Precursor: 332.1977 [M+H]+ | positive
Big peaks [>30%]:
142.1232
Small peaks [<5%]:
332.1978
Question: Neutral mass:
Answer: 331.1896
Question: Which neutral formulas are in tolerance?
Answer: C15H26FN3O4 (-0.9 ppm), C18H25N3O3 (+2.5 ppm), C13H25F4N3O2 (+6.4 ppm); 24 CHNOPSFCl formulas within 10 ppm
Question: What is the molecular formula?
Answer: C18H25N3O3
Question: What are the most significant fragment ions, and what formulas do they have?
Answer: 142.1232 C8H16NO+
Question: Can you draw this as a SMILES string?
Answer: COc1cc(-c2noc(CN3CCCCC(CO)C3)n2)ccc1C
Question: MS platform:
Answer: Bruker timsTOF Pro 2
Question: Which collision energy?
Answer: 20 eV
Question: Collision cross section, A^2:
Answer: 185.3
